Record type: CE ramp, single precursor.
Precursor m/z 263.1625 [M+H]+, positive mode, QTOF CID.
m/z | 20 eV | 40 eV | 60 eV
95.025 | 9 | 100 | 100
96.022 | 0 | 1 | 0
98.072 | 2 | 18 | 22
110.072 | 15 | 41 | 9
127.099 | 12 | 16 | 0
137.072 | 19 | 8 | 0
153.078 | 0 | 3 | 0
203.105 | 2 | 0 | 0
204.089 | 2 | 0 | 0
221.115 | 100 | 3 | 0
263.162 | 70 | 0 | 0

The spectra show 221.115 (C9H13N6O+) as the strongest signal at low energy, with 95.025 (C4H3N2O+) taking its place at high energy.
fragments	221.115 C9H13N6O+; 137.072 C7H9N2O+; 127.099 C5H11N4+; 110.072 C5H8N3+; 98.072 C4H8N3+; 95.025 C4H3N2O+
formula	C12H18N6O
name	N-[(4,5-dimethyl-4H-1,2,4-triazol-3-yl)methyl]-1-(propan-2-yl)-1H-pyrazole-5-carboxamide
smiles	Cc1nnc(CNC(=O)c2ccnn2C(C)C)n1C
